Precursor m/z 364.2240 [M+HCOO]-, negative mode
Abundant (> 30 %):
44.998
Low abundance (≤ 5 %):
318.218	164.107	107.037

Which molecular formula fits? C18H29N3O2
What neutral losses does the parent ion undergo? CH2O2 (formic acid from the adduct) to 318.218
Structure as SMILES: CCCCOc1ccc(NC(=O)NCC2CCN(C)CC2)cc1
Instrument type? Orbitrap ID-X
Which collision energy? NCE 20%
